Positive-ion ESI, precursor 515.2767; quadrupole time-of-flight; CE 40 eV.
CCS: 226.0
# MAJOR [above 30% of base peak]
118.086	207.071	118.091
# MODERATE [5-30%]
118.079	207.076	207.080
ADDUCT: [2M+H]+
FORMULA: C12H17F2N3O
SMILES: O=C(c1c[nH]nc1C(F)F)N1CCCCCCC1
